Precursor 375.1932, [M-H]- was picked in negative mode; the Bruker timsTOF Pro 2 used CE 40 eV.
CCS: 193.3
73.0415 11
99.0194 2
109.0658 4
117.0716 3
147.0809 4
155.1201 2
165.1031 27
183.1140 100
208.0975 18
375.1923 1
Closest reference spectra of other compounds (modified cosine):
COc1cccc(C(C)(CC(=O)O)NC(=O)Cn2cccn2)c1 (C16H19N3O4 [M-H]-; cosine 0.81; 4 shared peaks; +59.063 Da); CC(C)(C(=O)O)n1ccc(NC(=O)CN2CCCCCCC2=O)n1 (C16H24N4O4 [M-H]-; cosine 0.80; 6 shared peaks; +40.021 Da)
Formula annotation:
C20H28N2O5
Annotate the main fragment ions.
208.0975 C11H14NO3-; 183.1140 C9H15N2O2-; 165.1031 C9H13N2O-
From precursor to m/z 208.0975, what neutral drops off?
C9H13NO2
Can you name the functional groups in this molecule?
carboxylic acid; amide; lactam; methoxy; benzene ring
Compound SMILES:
COc1cccc(C(C)(CC(=O)O)NC(=O)CN2CCCCCCC2=O)c1
